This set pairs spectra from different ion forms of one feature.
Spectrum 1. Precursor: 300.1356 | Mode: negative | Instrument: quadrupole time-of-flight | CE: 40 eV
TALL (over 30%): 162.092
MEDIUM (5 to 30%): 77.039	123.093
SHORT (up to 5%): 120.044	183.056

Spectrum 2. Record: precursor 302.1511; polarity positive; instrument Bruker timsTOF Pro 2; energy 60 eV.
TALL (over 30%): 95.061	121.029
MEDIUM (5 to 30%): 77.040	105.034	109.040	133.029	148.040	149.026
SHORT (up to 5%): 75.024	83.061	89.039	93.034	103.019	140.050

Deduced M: 301.1429 from 300.1356 as [M-H]-, 301.1438 from 302.1511 as [M+H]+.
Formula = C16H19N3O3
Fragments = from the [M-H]- precursor, 162.092 C10H12NO-, 123.093 C7H11N2-, 77.039 C6H5-
Smiles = CC(C)N(Cc1cnn(C)c1)C(=O)c1cccc(C(=O)O)c1
